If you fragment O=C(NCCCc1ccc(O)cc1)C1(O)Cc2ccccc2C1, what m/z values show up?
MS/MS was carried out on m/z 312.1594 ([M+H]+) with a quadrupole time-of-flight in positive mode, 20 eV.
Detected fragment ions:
107.050 4 C7H7O+
117.070 50 C9H9+
133.065 100 C9H9O+
135.081 2 C9H11O+
143.049 3 C10H7O+
152.108 10 C9H14NO+
160.076 3 C10H10NO+
178.087 51 C10H12NO2+
294.149 4 C19H20NO2+
312.160 22 C19H22NO3+
CCS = 168.1
